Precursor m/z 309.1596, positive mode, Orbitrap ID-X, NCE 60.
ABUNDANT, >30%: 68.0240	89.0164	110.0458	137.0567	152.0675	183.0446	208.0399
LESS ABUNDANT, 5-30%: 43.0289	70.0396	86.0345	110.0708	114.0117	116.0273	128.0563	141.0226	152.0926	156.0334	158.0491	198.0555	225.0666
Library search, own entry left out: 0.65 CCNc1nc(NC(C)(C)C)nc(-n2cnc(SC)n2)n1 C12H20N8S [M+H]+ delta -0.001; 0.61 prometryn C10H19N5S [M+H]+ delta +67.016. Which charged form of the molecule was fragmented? [M+H]+. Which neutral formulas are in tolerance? C19H20N2O2 (-0.5 ppm), C14H21ClN6 (+2.3 ppm), C12H20N8S (-2.7 ppm); 14 CHNOPSFCl formulas within 5 ppm. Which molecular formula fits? C12H20N8S. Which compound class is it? Triazines / Aminotriazines. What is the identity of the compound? 6-[3-(METHYLSULFANYL)-1H-1,2,4-TRIAZOL-1-YL]-N2,N4-BIS(PROPAN-2-YL)-1,3,5-TRIAZINE-2,4-DIAMINE. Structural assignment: CSc1ncn(-c2nc(NC(C)C)nc(NC(C)C)n2)n1.
